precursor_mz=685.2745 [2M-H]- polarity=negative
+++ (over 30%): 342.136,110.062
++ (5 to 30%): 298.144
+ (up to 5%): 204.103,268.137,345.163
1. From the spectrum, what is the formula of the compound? C19H21NO5
2. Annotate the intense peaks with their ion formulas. 342.136 C19H20NO5-; 298.144 C18H20NO3-; 204.103 C12H14NO2-; 110.062 C6H8NO-
3. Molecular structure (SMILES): Cc1oc(CNC(=O)C2CCCOC2c2ccccc2)cc1C(=O)O
4. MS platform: Bruker timsTOF Pro 2
5. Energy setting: stepped 20/40/60 eV
6. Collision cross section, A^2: 257.1
